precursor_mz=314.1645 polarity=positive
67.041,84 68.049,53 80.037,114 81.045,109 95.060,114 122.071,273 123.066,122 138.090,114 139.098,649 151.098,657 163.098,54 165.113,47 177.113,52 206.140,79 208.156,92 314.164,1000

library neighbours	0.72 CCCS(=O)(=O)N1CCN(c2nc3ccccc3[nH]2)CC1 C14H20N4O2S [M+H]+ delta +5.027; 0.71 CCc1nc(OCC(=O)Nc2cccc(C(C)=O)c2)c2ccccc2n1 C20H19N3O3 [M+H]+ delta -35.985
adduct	[M+H]+
formula	C13H23N5O2S
smiles	O=S(=O)(CCC)N1CCN(c2cc(N(C)C)cnn2)CC1
instrument	Orbitrap ID-X, MSn scans merged into one pseudo-MS2
collision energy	stepped or merged NCE 20/40/45/60
